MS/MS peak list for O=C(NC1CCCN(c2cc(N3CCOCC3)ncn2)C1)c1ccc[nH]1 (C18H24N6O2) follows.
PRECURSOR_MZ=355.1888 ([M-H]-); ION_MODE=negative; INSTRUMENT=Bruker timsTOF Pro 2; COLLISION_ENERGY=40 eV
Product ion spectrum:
91.030   12 C5H3N2-; 109.041   46 C5H5N2O-;
110.037   26; 175.088   20 C10H11N2O-;
179.094   100 C8H11N4O-; 193.110   13 C9H13N4O-;
262.168   35 C13H20N5O-; 355.189   46 C18H23N6O2-
